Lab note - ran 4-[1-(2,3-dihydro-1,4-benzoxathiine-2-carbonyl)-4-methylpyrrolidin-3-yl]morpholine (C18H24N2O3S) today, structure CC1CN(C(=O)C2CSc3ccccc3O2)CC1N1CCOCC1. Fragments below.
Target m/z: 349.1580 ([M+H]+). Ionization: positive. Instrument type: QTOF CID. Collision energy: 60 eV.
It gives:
**+++ (>30%)** 84.081 / 123.027 / 151.022
**++ (5-30%)** 107.050 / 118.042 / 128.095 / 133.011 / 138.092
CCS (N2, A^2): 173.9
